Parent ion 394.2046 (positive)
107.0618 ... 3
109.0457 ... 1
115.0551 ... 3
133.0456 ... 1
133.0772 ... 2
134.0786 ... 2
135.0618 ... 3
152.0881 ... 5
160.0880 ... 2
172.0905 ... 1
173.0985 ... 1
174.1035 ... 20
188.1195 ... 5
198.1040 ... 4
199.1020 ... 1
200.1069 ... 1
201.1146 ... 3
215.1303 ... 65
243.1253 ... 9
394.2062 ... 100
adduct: [M+H]+
neutral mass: 393.1965
formula: C22H24FN5O
precursor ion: C22H25FN5O+
fragments: 243.1253 C13H15N4O+, 152.0881 C9H11FN+, 135.0618 C9H8F+
smiles: n1c(C)cc(C)nc1-n1nc(C)c(CC(=O)NC2(c3ccccc3F)CC2)c1C
name: 2-[1-(4,6-dimethylpyrimidin-2-yl)-3,5-dimethyl-1H-pyrazol-4-yl]-N-[1-(2-fluorophenyl)cyclopropyl]acetamide
instrument: Bruker timsTOF Pro 2
collision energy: 20/40/60 eV combined
ccs: 200.4
